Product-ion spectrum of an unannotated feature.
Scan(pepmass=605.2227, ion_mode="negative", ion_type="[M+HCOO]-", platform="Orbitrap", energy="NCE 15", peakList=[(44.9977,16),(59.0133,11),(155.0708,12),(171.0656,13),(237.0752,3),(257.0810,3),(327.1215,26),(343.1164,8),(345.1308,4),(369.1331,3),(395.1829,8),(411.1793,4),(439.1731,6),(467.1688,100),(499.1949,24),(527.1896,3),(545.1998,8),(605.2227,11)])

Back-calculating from [M+HCOO]-, 605.2227 - 44.9982 yields a neutral mass of 560.2245 Da.
My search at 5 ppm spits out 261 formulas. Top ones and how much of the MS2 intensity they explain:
C26H28N10O5 +0.1 ppm, 100%
C30H37FO7S +0.2 ppm, 100%
C28H31F3N4O5 -0.3 ppm, 100%
C29H36O11 -2.3 ppm, 99%
Rather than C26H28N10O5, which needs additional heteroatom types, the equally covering C29H36O11 is selected (-2.3 ppm, RDBE 12).
Annotated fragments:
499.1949 C27H31O9-, loss of C3H6O4
467.1688 C26H27O8-, loss of C4H10O5
327.1215 C19H19O5-, loss of C11H18O8
171.0656 C8H11O4-, loss of C22H26O9
44.9977 CHO2-, loss of C29H36O11
Fragments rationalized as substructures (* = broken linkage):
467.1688 *C(=O)C(O)C1C(C)(C)C(*)C2(O)C(=O)C1(C)C1CCC3(C)C(c4ccoc4)OC(=O)CC3C13OC23
Taken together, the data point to COC(=O)C(O)C1C(C)(C)C(OC(C)=O)C2(O)C(=O)C1(C)C1CCC3(C)C(c4ccoc4)OC(=O)CC3C13OC23 (C29H36O11).
Name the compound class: Triterpenoids
